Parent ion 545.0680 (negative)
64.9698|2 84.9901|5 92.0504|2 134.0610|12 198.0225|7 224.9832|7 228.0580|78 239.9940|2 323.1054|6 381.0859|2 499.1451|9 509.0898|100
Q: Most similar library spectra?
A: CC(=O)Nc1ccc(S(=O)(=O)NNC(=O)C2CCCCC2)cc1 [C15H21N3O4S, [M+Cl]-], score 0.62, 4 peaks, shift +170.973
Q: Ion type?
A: [M+Cl]-
Q: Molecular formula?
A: C24H22ClF3N2O3S
Q: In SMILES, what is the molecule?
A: O=S(=O)(NCCCN1c2ccccc2CCc2ccc(Cl)cc21)c1ccc(OC(F)(F)F)cc1
Q: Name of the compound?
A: RTC-5
Q: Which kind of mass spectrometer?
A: Orbitrap ID-X, MSn scans merged into one pseudo-MS2
Q: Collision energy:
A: merged NCE 15/20/40/60
